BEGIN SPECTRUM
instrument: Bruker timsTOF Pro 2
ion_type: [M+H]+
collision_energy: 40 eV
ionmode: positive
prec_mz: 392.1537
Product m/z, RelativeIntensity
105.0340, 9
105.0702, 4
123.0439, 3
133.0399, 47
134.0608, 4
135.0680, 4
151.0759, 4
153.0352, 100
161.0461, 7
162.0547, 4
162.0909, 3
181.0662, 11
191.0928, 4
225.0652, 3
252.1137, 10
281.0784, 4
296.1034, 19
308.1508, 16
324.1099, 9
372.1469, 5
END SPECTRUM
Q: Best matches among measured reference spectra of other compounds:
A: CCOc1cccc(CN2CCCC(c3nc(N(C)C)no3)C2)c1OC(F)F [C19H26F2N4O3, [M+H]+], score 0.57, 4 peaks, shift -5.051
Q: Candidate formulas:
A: C18H19F2N5O3 (+2.1 ppm), C18H27F2NO2S2 (+3.3 ppm), C13H20ClF2N9O (+4.3 ppm); 111 CHNOPSFCl formulas within 10 ppm
Q: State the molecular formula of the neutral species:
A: C18H19F2N5O3
Q: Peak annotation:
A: 308.1508 C17H18N5O+; 181.0662 C10H10FO2+; 105.0340 C7H5O+
Q: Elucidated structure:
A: CCOc1cc(CN(C)C(=O)c2cnc3c(c2)nnn3C)ccc1OC(F)F
